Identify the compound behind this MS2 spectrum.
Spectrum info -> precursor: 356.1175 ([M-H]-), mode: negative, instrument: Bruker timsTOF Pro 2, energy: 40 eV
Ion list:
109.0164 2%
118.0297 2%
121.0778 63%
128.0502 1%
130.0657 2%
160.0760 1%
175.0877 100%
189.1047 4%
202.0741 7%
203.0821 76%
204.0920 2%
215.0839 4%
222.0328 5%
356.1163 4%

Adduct [M-H]- -> M = 356.1175 + 1.0073 = 357.1248 Da
Accurate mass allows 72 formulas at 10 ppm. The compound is C19H20ClN3O2 (+1.0 ppm, 11 rings plus double bonds).
Interpreting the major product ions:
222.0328 C11H9ClNO2-, loss of C8H10N2
203.0821 C11H11N2O2-, loss of C8H8ClN
175.0877 C10H11N2O-, loss of C9H8ClNO
121.0778 C7H9N2-, loss of C12H10ClNO2
Cleavage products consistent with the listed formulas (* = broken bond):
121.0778 *Nc1cccc(CN)c1
The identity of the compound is NCc1cccc(NC(=O)C2CC(=O)N(Cc3ccccc3Cl)C2)c1, formula C19H20ClN3O2.
